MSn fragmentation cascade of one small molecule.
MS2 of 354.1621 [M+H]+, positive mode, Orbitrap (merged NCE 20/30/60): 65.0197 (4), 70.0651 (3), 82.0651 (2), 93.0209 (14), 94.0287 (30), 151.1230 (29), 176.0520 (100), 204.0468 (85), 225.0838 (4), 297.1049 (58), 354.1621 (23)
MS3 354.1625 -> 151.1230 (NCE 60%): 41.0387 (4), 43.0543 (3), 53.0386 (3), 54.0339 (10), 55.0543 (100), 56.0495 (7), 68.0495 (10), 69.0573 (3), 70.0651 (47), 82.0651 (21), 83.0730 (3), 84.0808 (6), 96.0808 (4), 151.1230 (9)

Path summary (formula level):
C17H22F2N3O3+ -(C8H7F2NO3)-> C9H15N2+
Formula: C17H21F2N3O3
Smiles: O=C(NC1CC1)C1CCCN(C(=O)c2cccc(OCC(F)F)n2)C1
